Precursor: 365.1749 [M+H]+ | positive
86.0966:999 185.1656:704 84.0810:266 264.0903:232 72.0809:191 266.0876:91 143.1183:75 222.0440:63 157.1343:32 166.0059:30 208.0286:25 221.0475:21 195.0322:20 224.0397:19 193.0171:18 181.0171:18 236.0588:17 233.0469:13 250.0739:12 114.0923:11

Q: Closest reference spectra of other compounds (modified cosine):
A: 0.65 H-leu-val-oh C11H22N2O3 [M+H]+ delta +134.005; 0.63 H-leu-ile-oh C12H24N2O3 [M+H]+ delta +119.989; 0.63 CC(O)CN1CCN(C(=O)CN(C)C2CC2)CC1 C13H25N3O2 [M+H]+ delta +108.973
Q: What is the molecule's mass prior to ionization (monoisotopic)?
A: 364.1666
Q: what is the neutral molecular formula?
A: C18H25ClN4O2
Q: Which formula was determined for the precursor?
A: C18H26ClN4O2+
Q: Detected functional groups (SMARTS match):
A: amide; tertiary amine; benzene ring; pyrimidine; aryl chloride
Q: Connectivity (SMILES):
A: CCCN(CC(=O)NCC(C)C)Cc1nc2cc(Cl)ccc2c(=O)[nH]1
Q: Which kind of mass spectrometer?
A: Bruker timsTOF Pro 2
Q: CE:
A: 40 eV
Q: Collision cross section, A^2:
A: 191.3
